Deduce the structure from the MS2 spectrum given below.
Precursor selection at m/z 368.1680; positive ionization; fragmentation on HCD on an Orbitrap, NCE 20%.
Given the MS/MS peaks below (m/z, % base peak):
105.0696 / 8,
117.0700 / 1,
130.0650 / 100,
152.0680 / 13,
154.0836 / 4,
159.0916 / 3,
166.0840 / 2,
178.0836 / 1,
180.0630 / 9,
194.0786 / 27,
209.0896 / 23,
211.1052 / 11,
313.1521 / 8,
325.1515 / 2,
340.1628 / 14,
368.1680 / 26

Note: [M+H]+ assumed; M = 368.1680 - 1.0073 = 367.1607 Da.
31 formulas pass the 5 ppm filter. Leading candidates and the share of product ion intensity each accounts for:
C20H19F2N5 -0.4 ppm, 60%
C14H21N7O5 +0.8 ppm, 85%
C15H25N7S2 -1.5 ppm, 100%
C17H20F3N5O -3.5 ppm, 100%
C15H22FN7OS +4.5 ppm, 74%
Both C17H20F3N5O and C15H25N7S2 account for the product ions equally. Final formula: C17H20F3N5O (-3.5 ppm, RDBE 9).
Fragment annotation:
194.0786 C8H11F3NO+, loss of C9H10N4
180.0630 C7H9F3NO+, loss of C10H12N4
154.0836 C6H11F3N+, loss of C11H10N4O
152.0680 C6H9F3N+, loss of C11H12N4O
105.0696 C8H9+, loss of C9H12F3N5O
Structural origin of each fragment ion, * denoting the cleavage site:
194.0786 *CC(=O)N1CCCC(C(F)(F)F)C1
180.0630 *C(=O)N1CCCC(C(F)(F)F)C1
154.0836 *N1CCCC(C(F)(F)F)C1
152.0680 *N1CCCC(C(F)(F)F)C1
Record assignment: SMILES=C1(C(F)(F)F)CCCN(C(=O)Cn2nnc(Cc3ccc(C)cc3)n2)C1; formula=C17H20F3N5O
